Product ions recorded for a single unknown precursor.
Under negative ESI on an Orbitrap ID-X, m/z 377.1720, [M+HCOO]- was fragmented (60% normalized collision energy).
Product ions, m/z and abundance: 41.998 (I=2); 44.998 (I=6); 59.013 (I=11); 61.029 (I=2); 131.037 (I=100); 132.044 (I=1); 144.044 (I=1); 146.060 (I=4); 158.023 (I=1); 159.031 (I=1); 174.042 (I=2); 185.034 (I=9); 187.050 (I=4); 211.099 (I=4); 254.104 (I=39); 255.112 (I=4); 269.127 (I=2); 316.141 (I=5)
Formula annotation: C18H24N2O4
Annotated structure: COc1ccc2cc(C(=O)NCC3(OCCO)CCCC3)[nH]c2c1
